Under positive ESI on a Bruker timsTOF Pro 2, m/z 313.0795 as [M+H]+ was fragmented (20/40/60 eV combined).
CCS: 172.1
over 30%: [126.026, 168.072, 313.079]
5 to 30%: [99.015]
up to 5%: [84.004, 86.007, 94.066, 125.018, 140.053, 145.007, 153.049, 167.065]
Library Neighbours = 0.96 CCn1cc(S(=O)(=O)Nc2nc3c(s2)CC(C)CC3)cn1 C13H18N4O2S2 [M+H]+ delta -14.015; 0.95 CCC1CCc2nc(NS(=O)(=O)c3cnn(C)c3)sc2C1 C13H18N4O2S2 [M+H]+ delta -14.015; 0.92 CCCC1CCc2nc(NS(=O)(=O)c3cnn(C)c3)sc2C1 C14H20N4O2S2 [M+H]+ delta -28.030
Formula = C12H16N4O2S2
Fragments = 168.072 C8H12N2S+; 167.065 C8H11N2S+; 126.026 C5H6N2S+; 99.015 C4H5NS+
Smiles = CC1CCc2nc(NS(=O)(=O)c3cnn(C)c3)sc2C1
Name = 1-methyl-N-(6-methyl-4,5,6,7-tetrahydro-1,3-benzothiazol-2-yl)-1H-pyrazole-4-sulfonamide
